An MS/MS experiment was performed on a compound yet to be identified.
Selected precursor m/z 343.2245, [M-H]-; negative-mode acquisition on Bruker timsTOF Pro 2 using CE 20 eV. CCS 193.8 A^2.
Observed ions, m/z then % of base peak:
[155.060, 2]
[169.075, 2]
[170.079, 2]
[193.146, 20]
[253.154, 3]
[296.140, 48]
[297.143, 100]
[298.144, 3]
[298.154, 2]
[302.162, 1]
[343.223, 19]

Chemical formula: C18H28N6O. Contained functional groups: amide; piperidine; pyrazole. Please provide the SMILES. Cc1nn(C)c(C)c1CC(=O)N1CCCCC1c1n[nH]c(C(C)C)n1.
